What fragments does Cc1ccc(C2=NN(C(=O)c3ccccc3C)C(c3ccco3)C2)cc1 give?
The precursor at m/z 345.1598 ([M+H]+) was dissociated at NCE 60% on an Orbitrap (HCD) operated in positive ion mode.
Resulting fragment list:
210.0911:47[C14H12NO+] 167.0727:45[C12H9N+] 122.0232:73[C6H4NO2+] 119.0487:999[C8H7O+] 118.0646:97[C8H8N+] 109.0644:140 91.0538:409[C7H7+] 65.0382:102[C5H5+]
